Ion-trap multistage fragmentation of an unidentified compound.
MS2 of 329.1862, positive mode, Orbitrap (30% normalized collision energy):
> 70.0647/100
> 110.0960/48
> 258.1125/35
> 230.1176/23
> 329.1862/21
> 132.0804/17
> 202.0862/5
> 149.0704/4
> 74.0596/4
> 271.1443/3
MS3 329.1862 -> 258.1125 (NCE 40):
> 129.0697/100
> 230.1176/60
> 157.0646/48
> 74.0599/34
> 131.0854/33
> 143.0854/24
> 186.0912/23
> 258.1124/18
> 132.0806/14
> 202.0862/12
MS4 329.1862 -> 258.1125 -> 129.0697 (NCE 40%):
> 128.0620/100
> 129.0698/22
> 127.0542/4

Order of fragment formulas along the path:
C19H25N2O3+ -(C4H9N)-> C15H16NO3+ -(C5H7NO3)-> C10H9+
Which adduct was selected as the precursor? [M+H]+. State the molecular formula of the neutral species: C19H24N2O3. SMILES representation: CN(CC(O)CN1C(=O)CC2(CCc3ccccc32)C1=O)C1CC1.
